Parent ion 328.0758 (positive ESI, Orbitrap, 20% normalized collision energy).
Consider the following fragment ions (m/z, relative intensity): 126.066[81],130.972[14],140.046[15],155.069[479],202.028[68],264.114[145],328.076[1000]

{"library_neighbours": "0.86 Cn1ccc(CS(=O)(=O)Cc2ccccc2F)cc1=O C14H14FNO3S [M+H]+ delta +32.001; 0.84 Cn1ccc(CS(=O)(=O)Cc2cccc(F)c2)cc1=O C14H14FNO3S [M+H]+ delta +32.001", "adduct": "[M+H]+", "formula": "C13H14FN3O4S", "fragments": "202.028 C6H8N3O3S+, 155.069 C6H9N3O2+, 126.066 C5H8N3O+", "smiles": "COc1ncc(NS(=O)(=O)Cc2ccccc2F)c(OC)n1"}
